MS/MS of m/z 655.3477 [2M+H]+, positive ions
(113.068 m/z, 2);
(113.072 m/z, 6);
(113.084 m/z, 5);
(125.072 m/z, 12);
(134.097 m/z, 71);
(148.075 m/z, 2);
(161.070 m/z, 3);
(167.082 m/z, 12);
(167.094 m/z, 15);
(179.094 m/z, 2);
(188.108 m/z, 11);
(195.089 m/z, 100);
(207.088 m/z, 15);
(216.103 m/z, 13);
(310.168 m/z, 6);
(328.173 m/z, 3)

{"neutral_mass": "327.1695", "formula": "C17H21N5O2", "fragments": "310.168 C17H20N5O+, 216.103 C13H14NO2+, 207.088 C9H11N4O2+, 195.089 C8H11N4O2+, 188.108 C12H14NO+, 167.094 C7H11N4O+, 134.097 C9H12N+, 113.084 C4H9N4+", "smiles": "c1(C)c(C)cccc1N1CC(C(=O)Nc2nnn(C)c2C)CC1=O", "instrument": "Bruker timsTOF Pro 2", "collision_energy": "60 eV", "ccs": "245.7"}
